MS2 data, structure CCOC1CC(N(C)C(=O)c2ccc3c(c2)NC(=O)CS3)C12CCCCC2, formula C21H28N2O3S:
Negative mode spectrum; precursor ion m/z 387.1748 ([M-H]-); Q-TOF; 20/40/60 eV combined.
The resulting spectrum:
130.029 38 C8H4NO-
135.014 24
158.025 30 C9H4NO2-
163.010 22 C8H5NOS-
201.069 28
214.075 214 C12H10N2O2-
217.044 55 C11H9N2OS-
219.060 255 C11H11N2OS-
247.054 351 C12H11N2O2S-
354.194 21 C21H26N2O3-
359.181 27 C20H27N2O2S-
387.174 999 C21H27N2O3S-
